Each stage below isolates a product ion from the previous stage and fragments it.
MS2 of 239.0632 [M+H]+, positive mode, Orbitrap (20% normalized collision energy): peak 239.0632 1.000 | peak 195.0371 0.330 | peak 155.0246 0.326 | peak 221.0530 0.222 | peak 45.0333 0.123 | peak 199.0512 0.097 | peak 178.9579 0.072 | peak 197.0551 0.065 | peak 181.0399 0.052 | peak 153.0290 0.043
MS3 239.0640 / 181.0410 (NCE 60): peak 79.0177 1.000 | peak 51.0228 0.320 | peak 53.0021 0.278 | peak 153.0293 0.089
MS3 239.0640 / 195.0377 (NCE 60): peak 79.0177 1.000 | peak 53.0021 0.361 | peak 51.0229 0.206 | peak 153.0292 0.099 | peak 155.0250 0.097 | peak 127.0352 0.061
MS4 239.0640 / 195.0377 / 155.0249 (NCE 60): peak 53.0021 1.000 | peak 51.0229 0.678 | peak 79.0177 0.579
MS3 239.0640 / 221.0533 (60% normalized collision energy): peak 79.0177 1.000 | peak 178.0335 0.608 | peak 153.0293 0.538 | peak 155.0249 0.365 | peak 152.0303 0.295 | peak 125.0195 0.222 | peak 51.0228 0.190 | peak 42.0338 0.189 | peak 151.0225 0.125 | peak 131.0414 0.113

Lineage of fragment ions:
C8H10F3N2O3+, minus F2H4O gives C8H6FN2O2+
C8H10F3N2O3+, minus C2H4O gives C6H6F3N2O2+, minus F2H2 gives C6H4FN2O2+
C8H10F3N2O3+, minus H2O gives C8H8F3N2O2+
- From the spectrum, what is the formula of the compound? C8H9F3N2O3
- Give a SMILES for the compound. Cc1nn(CCO)c(C(F)(F)F)c1C(=O)O
